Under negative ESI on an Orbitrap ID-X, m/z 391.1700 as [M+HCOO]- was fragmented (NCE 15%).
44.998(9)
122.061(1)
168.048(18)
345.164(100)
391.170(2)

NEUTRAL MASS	346.1715
CANDIDATE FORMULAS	C19H26N2O2S (+0.9 ppm), C10H27ClN6O5 (-3.9 ppm), C9H27FN8OS2 (-4.4 ppm), C12H29ClFN4O2P (+5.0 ppm); 29 CHNOPSFCl formulas within 5 ppm
FORMULA	C19H26N2O2S
GROUPS	urea; benzene ring
SMILES	C[S+]([O-])Cc1ccccc1NC(=O)NC1CC2CC1C1CCCC21
